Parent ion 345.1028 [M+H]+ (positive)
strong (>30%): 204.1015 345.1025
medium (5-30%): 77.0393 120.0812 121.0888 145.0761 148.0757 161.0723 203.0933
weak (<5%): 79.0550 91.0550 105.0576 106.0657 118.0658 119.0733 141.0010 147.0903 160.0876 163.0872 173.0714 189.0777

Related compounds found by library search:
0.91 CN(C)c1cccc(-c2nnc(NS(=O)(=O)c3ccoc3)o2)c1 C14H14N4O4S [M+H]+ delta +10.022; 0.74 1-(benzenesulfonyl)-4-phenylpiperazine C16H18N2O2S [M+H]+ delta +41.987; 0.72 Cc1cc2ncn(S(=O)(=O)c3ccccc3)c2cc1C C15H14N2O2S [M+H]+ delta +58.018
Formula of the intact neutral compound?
C16H16N4O3S
Which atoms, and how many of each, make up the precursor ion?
C16H17N4O3S+
Are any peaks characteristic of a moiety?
77.0393 = phenyl
Please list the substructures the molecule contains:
aniline nitrogen, sulfonamide, benzene ring
Give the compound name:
N-{5-[3-(dimethylamino)phenyl]-1,3,4-oxadiazol-2-yl}benzenesulfonamide
Canonical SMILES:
CN(C)c1cccc(-c2nnc(NS(=O)(=O)c3ccccc3)o2)c1
Which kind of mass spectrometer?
Bruker timsTOF Pro 2
CE:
stepped 20/40/60 eV
